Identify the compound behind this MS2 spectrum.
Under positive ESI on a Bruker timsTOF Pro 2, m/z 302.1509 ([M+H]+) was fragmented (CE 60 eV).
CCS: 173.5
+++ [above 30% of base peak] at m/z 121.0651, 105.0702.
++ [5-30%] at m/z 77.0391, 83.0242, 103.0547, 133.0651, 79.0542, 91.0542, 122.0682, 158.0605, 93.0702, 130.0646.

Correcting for [M+H]+, the parent compound comes out at 302.1509 - 1.0073 = 301.1436 Da.
The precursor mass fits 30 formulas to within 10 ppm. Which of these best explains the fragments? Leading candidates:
C16H19N3O3 +3.3 ppm, 100%
C10H20N7O2P +6.7 ppm, 97%
C13H23N3O3S -7.9 ppm, 97%
C9H16FN9O2 +8.4 ppm, 100%
Rather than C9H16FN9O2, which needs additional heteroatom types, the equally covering C16H19N3O3 is selected (+3.3 ppm, RDBE 9).
Main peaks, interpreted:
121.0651 C8H9O+, loss of C8H11N3O2
105.0702 C8H9+, loss of C8H11N3O3
103.0547 C8H7+, loss of C8H13N3O3
83.0242 C3H3N2O+, loss of C13H17NO2
77.0391 C6H5+, loss of C10H15N3O3; phenyl
The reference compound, C(CC(=O)N1CCc2ccc(O)cc2C1)Cc1nc(C)no1, has the formula C16H19N3O3.
